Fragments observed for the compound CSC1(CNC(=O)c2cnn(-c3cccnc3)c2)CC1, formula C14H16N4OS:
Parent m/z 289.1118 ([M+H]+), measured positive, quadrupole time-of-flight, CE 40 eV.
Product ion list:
79.043 10
105.046 6
118.054 5
144.057 6
145.040 45
145.064 100
172.052 40
184.087 10
189.078 11
203.052 4
213.078 15
214.092 4
227.094 6
241.109 26
289.113 11
